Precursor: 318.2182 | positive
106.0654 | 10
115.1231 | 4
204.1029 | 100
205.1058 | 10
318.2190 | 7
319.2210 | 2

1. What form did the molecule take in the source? [M+H]+
2. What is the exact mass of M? 317.2103
3. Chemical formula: C18H27N3O2
4. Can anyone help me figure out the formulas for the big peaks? 204.1029 C12H14NO2+; 115.1231 C6H15N2+; 106.0654 C7H8N+
5. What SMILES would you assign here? C1CCC(C(=O)Nc2ccc(CN3CCN(CC)CC3)cc2)O1
6. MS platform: Bruker timsTOF Pro 2
7. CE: 20 eV
8. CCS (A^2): 188.7
